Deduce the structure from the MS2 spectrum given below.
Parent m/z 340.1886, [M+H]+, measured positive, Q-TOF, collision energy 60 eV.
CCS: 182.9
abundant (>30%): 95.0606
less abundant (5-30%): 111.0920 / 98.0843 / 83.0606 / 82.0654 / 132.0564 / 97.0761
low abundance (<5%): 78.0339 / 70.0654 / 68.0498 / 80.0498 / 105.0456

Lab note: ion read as [M+H]+, so M = 340.1886 - 1.0073 = 339.1813 Da.
Elemental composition C17H21N7O (+1.7 ppm, RDBE 11), picked from 34 formulas within 10 ppm.
Taking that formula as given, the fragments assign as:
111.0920 C6H11N2+, loss of C11H11N5O
98.0843 C5H10N2+, loss of C12H12N5O
95.0606 C5H7N2+, loss of C12H15N5O
83.0606 C4H7N2+, loss of C13H15N5O
82.0654 C5H8N+, loss of C12H14N6O
Substructures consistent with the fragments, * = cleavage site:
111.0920 *CN1CCN(C*)CC1
95.0606 *Cc1nccn1C
83.0606 *c1nccn1C
It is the C17H21N7O compound drawn as Cn1ccnc1CN1CCN(Cc2nc(-c3cccnc3)no2)CC1.
A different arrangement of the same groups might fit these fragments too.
